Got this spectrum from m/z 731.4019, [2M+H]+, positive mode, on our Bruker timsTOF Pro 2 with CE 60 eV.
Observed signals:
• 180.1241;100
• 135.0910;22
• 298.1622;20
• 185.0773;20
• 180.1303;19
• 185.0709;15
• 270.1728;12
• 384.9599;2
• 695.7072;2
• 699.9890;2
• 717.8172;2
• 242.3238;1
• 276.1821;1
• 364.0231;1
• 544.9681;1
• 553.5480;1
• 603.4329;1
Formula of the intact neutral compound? C19H23N7O. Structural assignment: Cn1[nH]c(C2CCN(C(=O)c3ccc(Cn4cccn4)cc3)CC2)nc1=N.
